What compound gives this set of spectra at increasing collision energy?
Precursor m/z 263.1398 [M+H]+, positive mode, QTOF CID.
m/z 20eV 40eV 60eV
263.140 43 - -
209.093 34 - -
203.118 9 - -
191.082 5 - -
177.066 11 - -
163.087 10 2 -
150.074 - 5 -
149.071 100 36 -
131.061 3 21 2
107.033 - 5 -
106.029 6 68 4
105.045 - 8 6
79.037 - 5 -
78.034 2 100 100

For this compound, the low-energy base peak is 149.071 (C8H9N2O+) and the high-energy base peak is 78.034 (C5H4N+).
Formula: C14H18N2O3
Smiles: N(C(=O)c1ccccn1)(C1CCC1)C(C)C(=O)OC
